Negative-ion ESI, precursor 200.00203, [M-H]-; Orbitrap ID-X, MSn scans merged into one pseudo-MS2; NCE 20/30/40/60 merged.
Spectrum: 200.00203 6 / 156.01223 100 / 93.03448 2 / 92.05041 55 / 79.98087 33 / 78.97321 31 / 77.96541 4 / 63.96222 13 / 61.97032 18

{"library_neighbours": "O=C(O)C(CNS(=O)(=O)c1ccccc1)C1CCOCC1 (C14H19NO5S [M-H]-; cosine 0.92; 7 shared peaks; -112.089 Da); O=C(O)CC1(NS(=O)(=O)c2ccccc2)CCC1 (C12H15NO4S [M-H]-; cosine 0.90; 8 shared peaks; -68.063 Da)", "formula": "C7H7NO4S", "precursor_ion": "C7H6NO4S-", "fragments": "156.01223 C6H6NO2S-; 79.98087 H2NO2S-; 78.97321 HNO2S-", "name": "4-Sulfamoylbenzoic acid", "smiles": "NS(=O)(=O)c1ccc(C(=O)O)cc1"}
